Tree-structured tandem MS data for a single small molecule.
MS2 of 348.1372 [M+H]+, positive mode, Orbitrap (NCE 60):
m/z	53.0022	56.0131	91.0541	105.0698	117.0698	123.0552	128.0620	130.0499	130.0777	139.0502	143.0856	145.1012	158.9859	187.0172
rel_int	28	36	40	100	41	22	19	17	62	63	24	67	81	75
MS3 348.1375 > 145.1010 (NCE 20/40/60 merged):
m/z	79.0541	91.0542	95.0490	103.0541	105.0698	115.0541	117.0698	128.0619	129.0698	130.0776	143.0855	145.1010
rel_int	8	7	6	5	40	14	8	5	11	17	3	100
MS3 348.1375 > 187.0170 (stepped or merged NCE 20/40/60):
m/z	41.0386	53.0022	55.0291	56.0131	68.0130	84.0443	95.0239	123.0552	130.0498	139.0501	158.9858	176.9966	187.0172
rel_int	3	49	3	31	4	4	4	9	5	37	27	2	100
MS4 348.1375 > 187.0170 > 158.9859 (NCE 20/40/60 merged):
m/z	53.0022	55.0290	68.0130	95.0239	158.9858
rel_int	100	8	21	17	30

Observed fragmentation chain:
C17H22N3O3S+ -(C6H9N3O3S)-> C11H13+
C17H22N3O3S+ -(C11H15N)-> C6H7N2O3S+ -(C2H4)-> C4H3N2O3S+
{"formula": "C17H21N3O3S", "smiles": "Cc1cccc(C2CCCN2S(=O)(=O)c2cnn3c2OCCC3)c1"}
